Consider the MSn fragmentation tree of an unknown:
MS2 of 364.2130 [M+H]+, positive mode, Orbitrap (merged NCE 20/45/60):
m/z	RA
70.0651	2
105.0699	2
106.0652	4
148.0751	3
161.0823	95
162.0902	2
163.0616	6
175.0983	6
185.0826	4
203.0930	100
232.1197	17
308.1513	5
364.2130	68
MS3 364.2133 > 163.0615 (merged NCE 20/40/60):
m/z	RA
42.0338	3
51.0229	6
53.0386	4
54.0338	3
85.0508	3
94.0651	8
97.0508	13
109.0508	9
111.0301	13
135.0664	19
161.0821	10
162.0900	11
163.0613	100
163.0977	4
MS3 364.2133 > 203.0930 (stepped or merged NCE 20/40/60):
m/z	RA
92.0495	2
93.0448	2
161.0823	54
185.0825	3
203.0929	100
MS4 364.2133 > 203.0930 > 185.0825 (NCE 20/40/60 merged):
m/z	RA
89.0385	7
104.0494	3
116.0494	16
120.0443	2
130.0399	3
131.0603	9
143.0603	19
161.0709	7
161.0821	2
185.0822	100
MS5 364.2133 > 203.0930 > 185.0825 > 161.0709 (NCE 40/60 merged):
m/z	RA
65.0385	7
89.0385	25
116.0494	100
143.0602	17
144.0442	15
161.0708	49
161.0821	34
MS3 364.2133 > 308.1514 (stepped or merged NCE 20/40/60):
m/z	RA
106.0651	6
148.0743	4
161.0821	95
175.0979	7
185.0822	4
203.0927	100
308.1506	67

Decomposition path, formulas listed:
C21H26N5O+ -(C11H15N)-> C10H11N4O+ -(H2O)-> C10H9N4+
C21H26N5O+ -(C4H8)-> C17H18N5O+
Formula	C21H25N5O
Smiles	Cc1nc2ncnn2c(C)c1CCC(=O)N1CC(C)(C)C1c1ccccc1
